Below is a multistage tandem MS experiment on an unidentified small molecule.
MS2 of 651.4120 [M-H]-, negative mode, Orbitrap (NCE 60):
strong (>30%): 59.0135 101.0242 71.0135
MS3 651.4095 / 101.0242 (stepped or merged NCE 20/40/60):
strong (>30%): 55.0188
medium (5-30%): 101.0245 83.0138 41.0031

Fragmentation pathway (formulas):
C36H59O10-, minus C32H54O7 gives C4H5O3-
{"formula": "C36H60O10", "class": "Terpene glycosides", "smiles": "OCC1OC(OCC2(C)C(O)CCC3(C)C2CCC2(C)C3CCC3C4(C)CCC(C(C)(O)C(=O)O)C4CCC32C)C(O)C(O)C1O", "name": "Fumihopaside A", "reported_from": "Aspergillus fumigatus"}
